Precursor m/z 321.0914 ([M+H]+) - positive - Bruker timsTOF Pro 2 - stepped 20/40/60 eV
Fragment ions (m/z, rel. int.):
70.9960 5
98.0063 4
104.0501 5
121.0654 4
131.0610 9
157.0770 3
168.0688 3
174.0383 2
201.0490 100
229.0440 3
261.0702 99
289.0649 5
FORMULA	C15H16N2O4S
SMILES	COC(=O)Cc1csc(NC(=O)C(OC)c2ccccc2)n1
NAME	methyl 2-[2-(2-methoxy-2-phenylacetamido)-1,3-thiazol-4-yl]acetate
